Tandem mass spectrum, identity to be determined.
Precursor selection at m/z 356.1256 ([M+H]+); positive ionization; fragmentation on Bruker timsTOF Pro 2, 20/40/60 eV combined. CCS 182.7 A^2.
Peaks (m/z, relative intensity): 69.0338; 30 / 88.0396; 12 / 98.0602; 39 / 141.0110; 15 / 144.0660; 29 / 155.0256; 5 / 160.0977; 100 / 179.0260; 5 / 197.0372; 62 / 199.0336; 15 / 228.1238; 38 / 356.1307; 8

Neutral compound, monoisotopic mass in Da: 355.1187. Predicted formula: C17H22ClNO5. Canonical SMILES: c1ccc(Cl)c(OCCCC(=O)N(CC(=O)O)C2CCOCC2)c1. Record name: 2-[4-(2-chlorophenoxy)-N-(oxan-4-yl)butanamido]acetic acid.
